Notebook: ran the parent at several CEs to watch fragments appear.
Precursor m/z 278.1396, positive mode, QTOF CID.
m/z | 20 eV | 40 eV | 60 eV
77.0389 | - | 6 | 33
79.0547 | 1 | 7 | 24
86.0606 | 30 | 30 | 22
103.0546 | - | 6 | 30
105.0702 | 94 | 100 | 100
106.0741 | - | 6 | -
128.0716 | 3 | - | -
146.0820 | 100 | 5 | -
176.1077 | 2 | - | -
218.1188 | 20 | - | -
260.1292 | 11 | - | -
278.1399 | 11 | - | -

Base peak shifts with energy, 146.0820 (C6H12NO3+) first, then 105.0702 (C8H9+) at the top of the ramp.
{"adduct": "[M+H]+", "fragments": "260.1292 C15H18NO3+, 218.1188 C13H16NO2+, 146.0820 C6H12NO3+, 105.0702 C8H9+, 103.0546 C8H7+, 86.0606 C4H8NO+, 79.0547 C6H7+, 77.0389 C6H5+", "formula": "C15H19NO4", "smiles": "CC(C(=O)N1CCOCC1CC(=O)O)c1ccccc1", "name": "2-[4-(2-phenylpropanoyl)morpholin-3-yl]acetic acid"}
